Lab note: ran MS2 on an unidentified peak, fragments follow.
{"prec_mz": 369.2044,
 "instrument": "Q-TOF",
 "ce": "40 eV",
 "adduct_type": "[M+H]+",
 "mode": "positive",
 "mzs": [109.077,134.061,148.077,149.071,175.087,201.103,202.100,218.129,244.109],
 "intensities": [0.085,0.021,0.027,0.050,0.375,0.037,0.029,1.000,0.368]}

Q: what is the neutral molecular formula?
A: C19H24N6O2
Q: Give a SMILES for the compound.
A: Cc1ccc2oc(N3CCN(C(=O)NCCc4cnn(C)c4)CC3)nc2c1
